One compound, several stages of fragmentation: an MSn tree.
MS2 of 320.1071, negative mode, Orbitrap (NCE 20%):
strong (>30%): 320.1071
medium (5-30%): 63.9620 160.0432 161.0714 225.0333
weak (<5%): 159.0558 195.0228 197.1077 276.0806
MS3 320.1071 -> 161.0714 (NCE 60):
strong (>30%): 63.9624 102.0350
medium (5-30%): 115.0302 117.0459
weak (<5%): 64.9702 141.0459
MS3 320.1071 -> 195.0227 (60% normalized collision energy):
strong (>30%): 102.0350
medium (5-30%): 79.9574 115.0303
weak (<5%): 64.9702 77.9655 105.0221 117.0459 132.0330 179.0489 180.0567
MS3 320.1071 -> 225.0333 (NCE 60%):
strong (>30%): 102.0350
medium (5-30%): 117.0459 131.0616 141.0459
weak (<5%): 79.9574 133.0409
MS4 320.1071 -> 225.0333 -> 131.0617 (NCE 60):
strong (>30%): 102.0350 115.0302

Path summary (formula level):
C15H18N3O3S- -(C6H9NO2S)-> C9H9N2O-
C15H18N3O3S- -(C7H11NO)-> C8H7N2O2S-
C15H18N3O3S- -(C6H9N)-> C9H9N2O3S- -(CH2O3S)-> C8H7N2-
- What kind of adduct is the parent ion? [M-H]-
- So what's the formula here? C15H19N3O3S
- Structure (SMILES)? N#Cc1ccc(S(=O)(=O)N2CCCC3CC32)c(NCCO)c1
